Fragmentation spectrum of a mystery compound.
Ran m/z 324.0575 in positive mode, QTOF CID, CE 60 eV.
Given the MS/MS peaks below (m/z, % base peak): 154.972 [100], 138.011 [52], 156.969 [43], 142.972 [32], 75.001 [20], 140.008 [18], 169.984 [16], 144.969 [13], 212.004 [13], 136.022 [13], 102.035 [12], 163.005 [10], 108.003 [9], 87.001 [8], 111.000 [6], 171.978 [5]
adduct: [M+H]+
neutral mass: 323.0495
formula: C14H14ClN3O2S
groups: amide; benzene ring; aryl chloride
smiles: c1cccc(-c2nc(NC(=O)COCC3CC3)ns2)c1Cl
name: N-[5-(2-chlorophenyl)-1,2,4-thiadiazol-3-yl]-2-(cyclopropylmethoxy)acetamide
